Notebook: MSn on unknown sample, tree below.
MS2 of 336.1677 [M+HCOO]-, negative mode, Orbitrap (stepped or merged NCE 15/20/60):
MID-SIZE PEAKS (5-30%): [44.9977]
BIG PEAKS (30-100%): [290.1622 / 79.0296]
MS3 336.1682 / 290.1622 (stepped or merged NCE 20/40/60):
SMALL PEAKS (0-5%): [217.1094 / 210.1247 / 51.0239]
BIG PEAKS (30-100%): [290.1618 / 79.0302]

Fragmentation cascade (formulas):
C15H22N5O4-, minus CH2O2 gives C14H20N5O2-
- Candidate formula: C14H21N5O2
- Structure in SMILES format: CN(C)C(=O)CN1CCC(NC(=O)c2ccnnc2)CC1
